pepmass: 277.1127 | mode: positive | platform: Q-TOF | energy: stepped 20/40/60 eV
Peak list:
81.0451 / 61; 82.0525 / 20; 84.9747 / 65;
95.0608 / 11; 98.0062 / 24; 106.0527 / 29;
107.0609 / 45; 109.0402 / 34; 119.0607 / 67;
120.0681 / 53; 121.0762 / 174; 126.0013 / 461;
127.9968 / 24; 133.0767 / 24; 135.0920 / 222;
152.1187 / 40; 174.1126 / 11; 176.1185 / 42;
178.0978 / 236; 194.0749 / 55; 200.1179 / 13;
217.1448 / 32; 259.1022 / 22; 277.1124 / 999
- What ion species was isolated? [M+H]+
- What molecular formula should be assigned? C13H16N4OS
- Give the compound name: N-({5H,6H,7H,8H-imidazo[1,2-a]pyridin-7-yl}methyl)-3-methyl-1,2-thiazole-4-carboxamide
- Inferred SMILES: n1scc(C(=O)NCC2CCn3ccnc3C2)c1C
